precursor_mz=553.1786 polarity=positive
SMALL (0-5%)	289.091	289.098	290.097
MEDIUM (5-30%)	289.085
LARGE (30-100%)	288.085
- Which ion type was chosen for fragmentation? [2M+Na]+
- Top-ranked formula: C13H15NO5
- Main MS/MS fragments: 288.085 C13H15NNaO5+
- Rings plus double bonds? 7
- Instrument: Bruker timsTOF Pro 2
- Energy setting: 20 eV
- Collision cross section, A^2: 231.2
